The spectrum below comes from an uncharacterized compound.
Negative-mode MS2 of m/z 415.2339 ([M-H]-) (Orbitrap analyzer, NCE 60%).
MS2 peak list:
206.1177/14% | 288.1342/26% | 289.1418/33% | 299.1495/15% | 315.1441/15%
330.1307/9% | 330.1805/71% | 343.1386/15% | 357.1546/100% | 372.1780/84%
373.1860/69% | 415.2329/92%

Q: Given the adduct [M-H]-, what is the neutral mass? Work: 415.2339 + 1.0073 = 416.2412 Da.
My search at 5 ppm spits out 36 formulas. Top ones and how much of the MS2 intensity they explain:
C17H33ClN8O2 -0.8 ppm, 97%
C22H32N4O4 -2.8 ppm, 100%
C15H32N10O2S -4.5 ppm, 98%
With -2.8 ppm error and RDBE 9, C22H32N4O4 fits the fragments better than the alternatives.
Key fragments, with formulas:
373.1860 C19H25N4O4-, loss of propene (C3H6)
372.1780 C19H24N4O4-, loss of C3H7
357.1546 C18H21N4O4-, loss of C4H10
343.1386 C17H19N4O4-, loss of C5H12
299.1495 C16H19N4O2-, loss of C6H12O2
Which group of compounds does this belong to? Organoheterocyclic compounds > Imidazopyrimidines > Purines and purine derivatives
The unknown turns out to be Tonapofylline; its formula is C22H32N4O4 and its SMILES is n1(CCC)c(=O)n(CCC)c(=O)c2[nH]c(C34CCC(CCC(=O)O)(CC3)CC4)nc21.
